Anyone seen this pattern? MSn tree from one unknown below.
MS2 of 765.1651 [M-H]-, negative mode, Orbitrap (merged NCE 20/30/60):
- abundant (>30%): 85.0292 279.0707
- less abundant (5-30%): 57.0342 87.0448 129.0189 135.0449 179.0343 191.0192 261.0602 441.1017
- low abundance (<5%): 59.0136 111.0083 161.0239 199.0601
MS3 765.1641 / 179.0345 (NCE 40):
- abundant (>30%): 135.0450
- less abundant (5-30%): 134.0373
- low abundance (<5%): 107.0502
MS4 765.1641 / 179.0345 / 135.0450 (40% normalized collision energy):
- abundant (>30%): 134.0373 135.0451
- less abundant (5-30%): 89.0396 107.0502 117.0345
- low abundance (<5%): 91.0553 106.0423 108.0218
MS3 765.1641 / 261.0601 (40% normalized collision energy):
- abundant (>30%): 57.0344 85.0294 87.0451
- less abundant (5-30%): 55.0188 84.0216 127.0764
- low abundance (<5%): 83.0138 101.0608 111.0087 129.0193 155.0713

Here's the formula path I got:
C37H33O18-, minus C28H26O14 gives C9H7O4-, minus CO2 gives C8H7O2-
Empirical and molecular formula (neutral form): C37H34O18. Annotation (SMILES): c1(O)ccc(C=CC(=O)OC(C(OC(=O)C=Cc2ccc(O)c(O)c2)C(=O)O)C(OC(=O)C=Cc2ccc(O)c(O)c2)C(OC(=O)C(C)C)C(=O)O)cc1O.
